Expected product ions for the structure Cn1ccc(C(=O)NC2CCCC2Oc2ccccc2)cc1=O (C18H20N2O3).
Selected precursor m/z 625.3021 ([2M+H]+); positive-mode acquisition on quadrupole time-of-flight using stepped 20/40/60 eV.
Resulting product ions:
313.1551;1000 C18H21N2O3+ | 136.0403;267 C7H6NO2+ | 219.1135;153 C12H15N2O2+ | 191.1187;75 C11H15N2O+ | 153.0668;62 C7H9N2O2+ | 108.0452;20 C6H6NO+
